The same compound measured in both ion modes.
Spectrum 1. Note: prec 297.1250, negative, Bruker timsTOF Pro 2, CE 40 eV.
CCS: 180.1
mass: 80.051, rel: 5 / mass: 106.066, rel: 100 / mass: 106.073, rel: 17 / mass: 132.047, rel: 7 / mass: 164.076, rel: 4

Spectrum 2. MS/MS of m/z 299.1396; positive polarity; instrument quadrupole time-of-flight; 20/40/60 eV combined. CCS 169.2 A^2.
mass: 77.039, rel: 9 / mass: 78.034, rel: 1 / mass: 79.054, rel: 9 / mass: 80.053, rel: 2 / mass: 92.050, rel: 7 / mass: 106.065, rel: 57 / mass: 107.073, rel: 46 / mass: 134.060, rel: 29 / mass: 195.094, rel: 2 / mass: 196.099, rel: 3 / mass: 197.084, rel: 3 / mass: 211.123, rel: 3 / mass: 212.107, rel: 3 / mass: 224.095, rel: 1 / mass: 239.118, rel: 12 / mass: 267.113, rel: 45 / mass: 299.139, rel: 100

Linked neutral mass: 298.1323 from 297.1250 as [M-H]-; 298.1323 from 299.1396 as [M+H]+
MolecularFormula:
C17H18N2O3
What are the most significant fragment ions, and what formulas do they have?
from the [M-H]- precursor, 132.047 C8H6NO-, 106.066 C7H8N-, 80.051 C5H6N-
Resolved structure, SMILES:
COC(=O)c1cc(NC(=O)Cc2ccc(C)nc2)ccc1C
Name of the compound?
methyl 2-methyl-5-[2-(6-methylpyridin-3-yl)acetamido]benzoate
